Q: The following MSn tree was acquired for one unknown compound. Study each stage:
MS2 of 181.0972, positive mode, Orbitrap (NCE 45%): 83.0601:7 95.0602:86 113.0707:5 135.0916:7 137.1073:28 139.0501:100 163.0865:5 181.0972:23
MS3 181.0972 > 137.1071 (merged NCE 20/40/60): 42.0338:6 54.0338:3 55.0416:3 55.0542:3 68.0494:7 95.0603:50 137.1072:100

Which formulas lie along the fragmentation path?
C9H13N2O2+ -(CO2)-> C8H13N2+
{"adduct": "[M+H]+", "formula": "C9H12N2O2", "smiles": "C1CCCc2nn(C)c(C(=O)O)c21", "name": "2-Methyl-4,5,6,7-tetrahydro-2H-indazole-3-carboxylic acid"}
